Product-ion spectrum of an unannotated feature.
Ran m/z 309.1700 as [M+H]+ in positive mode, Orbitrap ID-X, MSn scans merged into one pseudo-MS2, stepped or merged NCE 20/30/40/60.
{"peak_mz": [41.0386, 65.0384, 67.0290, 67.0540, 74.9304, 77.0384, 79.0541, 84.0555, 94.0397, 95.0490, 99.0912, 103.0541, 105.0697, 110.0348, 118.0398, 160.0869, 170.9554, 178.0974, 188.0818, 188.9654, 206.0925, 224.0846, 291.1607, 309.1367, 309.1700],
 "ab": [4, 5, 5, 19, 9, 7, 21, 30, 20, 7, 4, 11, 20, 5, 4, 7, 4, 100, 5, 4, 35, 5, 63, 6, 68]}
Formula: C18H20N4O
Smiles: CC(C)c1cc(C(=O)Nc2cc(C)cc(C)c2)nc2ccnn12
Name: N-(3,5-DIMETHYLPHENYL)-7-(PROPAN-2-YL)PYRAZOLO[1,5-A]PYRIMIDINE-5-CARBOXAMIDE
